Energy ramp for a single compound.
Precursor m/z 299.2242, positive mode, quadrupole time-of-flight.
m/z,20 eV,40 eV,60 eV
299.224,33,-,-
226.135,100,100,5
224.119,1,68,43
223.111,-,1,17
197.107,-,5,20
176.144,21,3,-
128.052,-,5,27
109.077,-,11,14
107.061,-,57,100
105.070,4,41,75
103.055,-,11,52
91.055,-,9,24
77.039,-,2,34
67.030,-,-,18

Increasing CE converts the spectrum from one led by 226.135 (C14H16N3+) to one led by 107.061 (C6H7N2+).
{"adduct": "[M+H]+", "formula": "C18H26N4", "smiles": "Cc1cc(C)nc(NCc2ccccc2CN(C)C(C)C)n1"}
